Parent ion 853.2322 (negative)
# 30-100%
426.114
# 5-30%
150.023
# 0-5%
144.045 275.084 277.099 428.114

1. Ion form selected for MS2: [2M-H]-
2. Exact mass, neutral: 427.1202
3. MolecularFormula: C21H21N3O5S
4. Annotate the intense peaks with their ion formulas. 150.023 C4H8NO3S-
5. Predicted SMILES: C(NC(=O)c1cc(O)nc2ccccc12)c1ccccc1S(=O)(=O)N1CCOCC1
6. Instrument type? Bruker timsTOF Pro 2
7. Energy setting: stepped 20/40/60 eV
8. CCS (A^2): 274.6
